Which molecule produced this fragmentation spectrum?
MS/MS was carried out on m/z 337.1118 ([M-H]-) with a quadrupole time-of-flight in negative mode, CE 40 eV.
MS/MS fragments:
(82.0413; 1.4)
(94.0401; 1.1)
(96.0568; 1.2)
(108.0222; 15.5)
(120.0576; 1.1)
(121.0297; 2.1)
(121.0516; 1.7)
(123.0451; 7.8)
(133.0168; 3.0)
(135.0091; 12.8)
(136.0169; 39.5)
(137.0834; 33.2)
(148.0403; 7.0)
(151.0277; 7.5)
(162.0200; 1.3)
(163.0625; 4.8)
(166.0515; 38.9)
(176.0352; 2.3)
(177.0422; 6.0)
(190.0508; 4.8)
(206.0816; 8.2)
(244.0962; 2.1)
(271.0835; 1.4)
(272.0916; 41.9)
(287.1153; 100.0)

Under [M-H]-, neutral M equals 337.1118 + 1.0073 = 338.1191 Da.
73 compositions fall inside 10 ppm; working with C15H16F2N4O3 (+0.1 ppm; RDBE 9).
What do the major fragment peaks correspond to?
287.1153 C14H15N4O3-, loss of CF2
272.0916 C13H12N4O3-, loss of C2H3F2
206.0816 C11H12NO3-, loss of C4H3F2N3
166.0515 C8H8NO3-, loss of C7H7F2N3
148.0403 C8H6NO2-, loss of C7H9F2N3O
137.0834 C6H9N4-, loss of C9H6F2O3
123.0451 C7H7O2-, loss of C8H8F2N4O
Answer: C15H16F2N4O3, COc1ccc(C(=O)NC2CCc3ncnn3C2)c(OC(F)F)c1
